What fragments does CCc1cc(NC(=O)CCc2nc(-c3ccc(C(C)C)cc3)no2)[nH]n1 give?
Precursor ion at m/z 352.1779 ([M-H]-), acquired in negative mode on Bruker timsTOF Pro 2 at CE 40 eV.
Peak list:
110.073 999 C5H8N3-
164.084 456 C8H10N3O-
136.052 397 C6H6N3O-
96.010 149
122.073 43 C6H8N3-
159.094 41 C10H11N2-
121.028 29
Ion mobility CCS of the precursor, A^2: 205.4
